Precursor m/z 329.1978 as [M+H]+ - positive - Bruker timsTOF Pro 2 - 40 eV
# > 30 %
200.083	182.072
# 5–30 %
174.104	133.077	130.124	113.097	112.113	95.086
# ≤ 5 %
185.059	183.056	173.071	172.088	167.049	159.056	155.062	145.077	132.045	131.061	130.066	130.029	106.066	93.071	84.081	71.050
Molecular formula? C18H24N4O2. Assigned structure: CCC1(CO)CCCN1C(=O)Nc1cn(C)nc1-c1ccccc1.
